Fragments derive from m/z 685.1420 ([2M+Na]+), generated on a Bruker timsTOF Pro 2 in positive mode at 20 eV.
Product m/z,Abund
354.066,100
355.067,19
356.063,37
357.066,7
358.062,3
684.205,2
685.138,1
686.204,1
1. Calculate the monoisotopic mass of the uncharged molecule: 331.0757
2. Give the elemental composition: C13H18ClN3O3S
